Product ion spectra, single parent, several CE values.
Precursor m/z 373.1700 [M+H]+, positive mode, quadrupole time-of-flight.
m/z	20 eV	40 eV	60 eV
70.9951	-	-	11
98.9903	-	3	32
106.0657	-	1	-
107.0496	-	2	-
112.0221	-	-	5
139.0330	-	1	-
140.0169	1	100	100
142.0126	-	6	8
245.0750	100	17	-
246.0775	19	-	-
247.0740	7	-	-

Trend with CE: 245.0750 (C13H13N2OS+) dominant early, 140.0169 (C6H6NOS+) dominant late.
FRAGMENTS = 245.0750 C13H13N2OS+; 140.0169 C6H6NOS+
FORMULA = C19H24N4O2S
SMILES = CC(=O)N1CCN(Cc2ccc(NC(=O)c3nc(C)sc3C)cc2)CC1
